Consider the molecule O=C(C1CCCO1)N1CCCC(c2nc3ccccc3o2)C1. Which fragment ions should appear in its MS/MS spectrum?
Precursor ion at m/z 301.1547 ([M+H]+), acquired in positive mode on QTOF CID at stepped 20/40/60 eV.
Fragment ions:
71.0493 | 23 C4H7O+ / 132.0448 | 9 C8H6NO+ / 174.0919 | 32 C11H12NO+ / 186.0919 | 32 C12H12NO+ / 203.1182 | 40 C12H15N2O+ / 273.1602 | 7 C16H21N2O2+ / 283.1442 | 20 C17H19N2O2+ / 301.1550 | 100 C17H21N2O3+
CCS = 166.2
